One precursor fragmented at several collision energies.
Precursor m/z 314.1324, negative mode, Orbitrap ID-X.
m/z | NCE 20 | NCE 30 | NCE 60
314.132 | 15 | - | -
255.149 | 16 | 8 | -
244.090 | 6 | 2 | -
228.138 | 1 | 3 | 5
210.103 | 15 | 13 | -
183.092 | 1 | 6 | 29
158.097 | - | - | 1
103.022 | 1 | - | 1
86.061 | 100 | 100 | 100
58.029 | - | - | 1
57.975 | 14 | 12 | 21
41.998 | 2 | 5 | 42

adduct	[M-H]-
fragments	86.061 C4H8NO-; 57.975 CNS-; 41.998 CNO-
formula	C17H21N3OS
smiles	CCCC(=O)NC(=S)Nc1ccc(C2(C#N)CCCC2)cc1
